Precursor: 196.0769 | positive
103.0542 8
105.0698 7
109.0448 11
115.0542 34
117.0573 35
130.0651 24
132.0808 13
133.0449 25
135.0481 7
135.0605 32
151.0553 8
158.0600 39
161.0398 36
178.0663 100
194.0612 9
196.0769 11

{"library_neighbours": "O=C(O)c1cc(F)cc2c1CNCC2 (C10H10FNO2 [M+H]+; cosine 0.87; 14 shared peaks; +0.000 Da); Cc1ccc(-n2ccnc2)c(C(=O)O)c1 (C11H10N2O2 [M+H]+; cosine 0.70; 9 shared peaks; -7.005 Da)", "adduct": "[M+H]+", "formula": "C10H10FNO2", "neutral_losses": "H2O (water) to 178.0663", "smiles": "O=C(O)c1ccc(F)c2c1CNCC2", "instrument": "Orbitrap ID-X", "collision_energy": "45% (normalized)"}
